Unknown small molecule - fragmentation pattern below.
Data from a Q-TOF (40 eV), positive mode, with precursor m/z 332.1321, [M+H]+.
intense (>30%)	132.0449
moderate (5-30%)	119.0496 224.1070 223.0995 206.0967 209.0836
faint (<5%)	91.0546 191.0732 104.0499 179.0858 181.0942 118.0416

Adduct [M+H]+ -> M = 332.1321 - 1.0073 = 331.1248 Da
Elemental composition C18H21NO3S (+1.8 ppm, RDBE 9), picked from 57 formulas within 10 ppm.
Given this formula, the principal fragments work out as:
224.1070 C15H14NO+, loss of C3H8O2S
223.0995 C15H13NO+, loss of C3H9O2S
206.0967 C15H12N+, loss of C3H10O3S
132.0449 C8H6NO+, loss of C10H16O2S
119.0496 C8H7O+, loss of C10H15NO2S
Identified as N-{3-[(2-methoxyethanesulfinyl)methyl]phenyl}-3-methylbenzamide (C18H21NO3S); SMILES: c1ccc(C)cc1C(=O)Nc1cccc(CS(=O)CCOC)c1
